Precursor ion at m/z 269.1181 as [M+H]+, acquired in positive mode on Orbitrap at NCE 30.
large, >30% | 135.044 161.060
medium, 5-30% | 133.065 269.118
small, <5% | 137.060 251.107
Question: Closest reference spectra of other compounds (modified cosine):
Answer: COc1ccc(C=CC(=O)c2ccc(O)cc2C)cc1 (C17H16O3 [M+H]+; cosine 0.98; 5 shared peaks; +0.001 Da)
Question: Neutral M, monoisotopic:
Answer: 268.1099
Question: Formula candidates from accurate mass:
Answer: C8H18FN4O3P (+2.9 ppm), C17H16O3 (+3.3 ppm), C7H17FN6O2S (-3.5 ppm); 11 CHNOPSFCl formulas within 5 ppm
Question: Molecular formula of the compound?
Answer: C17H16O3
Question: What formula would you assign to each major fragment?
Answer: 161.060 C10H9O2+; 135.044 C8H7O2+; 133.065 C9H9O+
Question: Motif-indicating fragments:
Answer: 135.044 = methylenedioxybenzyl or methoxybenzoyl
Question: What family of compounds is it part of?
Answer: Chalcones and dihydrochalcones
Question: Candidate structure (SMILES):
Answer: COc1ccc(C=CC(=O)c2ccc(OC)cc2)cc1
Question: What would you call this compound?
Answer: 4,4'-Dimethoxychalcone
